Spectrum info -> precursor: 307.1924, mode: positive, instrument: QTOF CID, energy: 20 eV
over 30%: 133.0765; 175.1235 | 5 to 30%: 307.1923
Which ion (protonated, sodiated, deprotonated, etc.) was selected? [M+H]+. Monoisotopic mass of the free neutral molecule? 306.1844. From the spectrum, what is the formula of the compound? C19H22N4. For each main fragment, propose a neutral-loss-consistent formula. 175.1235 C11H15N2+, 133.0765 C8H9N2+. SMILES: Cn1c(C2CCCCN2Cc2ccncc2)nc2ccccc21.
